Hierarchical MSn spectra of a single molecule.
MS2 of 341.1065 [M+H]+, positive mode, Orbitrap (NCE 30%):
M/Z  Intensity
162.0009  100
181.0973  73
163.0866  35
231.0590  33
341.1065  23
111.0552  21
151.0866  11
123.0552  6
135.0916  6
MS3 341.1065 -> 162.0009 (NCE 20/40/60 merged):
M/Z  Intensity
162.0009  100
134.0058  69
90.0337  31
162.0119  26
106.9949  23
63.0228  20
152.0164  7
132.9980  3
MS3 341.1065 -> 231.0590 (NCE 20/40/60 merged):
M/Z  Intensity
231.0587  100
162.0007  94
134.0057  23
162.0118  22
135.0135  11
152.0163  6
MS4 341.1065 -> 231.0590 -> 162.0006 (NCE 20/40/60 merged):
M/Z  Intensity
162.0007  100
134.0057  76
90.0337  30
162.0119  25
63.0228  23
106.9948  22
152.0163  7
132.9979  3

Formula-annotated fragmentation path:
C17H17N4O2S+ -(C9H13N3O)-> C8H4NOS+
C17H17N4O2S+ -(C5H6N2O)-> C12H11N2OS+ -(C4H7N)-> C8H4NOS+
1. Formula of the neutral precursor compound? C17H16N4O2S
2. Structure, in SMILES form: Cc1ccc(=O)n(CC2CN(C(=O)c3ccc4ncsc4c3)C2)n1
